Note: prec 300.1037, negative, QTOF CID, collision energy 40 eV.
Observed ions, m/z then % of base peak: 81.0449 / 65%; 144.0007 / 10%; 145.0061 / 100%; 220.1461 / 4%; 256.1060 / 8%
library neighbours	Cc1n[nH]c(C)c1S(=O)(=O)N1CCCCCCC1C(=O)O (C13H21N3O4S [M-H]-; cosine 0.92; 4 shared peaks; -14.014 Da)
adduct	[M-H]-
formula	C12H19N3O4S
fragments	144.0007 C4H4N2O2S-, 81.0449 C4H5N2-
smiles	Cc1[nH]ncc1S(=O)(=O)N1CCCCCCC1C(=O)O
